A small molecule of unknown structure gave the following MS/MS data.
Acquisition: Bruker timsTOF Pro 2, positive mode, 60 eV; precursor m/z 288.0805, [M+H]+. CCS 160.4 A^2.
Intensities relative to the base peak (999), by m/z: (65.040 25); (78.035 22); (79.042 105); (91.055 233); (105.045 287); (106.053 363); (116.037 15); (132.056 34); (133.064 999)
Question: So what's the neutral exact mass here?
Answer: 287.0728
Question: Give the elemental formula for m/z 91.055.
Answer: C7H7+
Question: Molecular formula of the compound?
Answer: C14H13N3O2S
Question: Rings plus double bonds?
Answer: 10
Question: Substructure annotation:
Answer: aniline nitrogen, sulfonamide, benzene ring, imidazole
Question: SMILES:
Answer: Cc1ccccc1S(=O)(=O)Nc1nc2ccccc2[nH]1
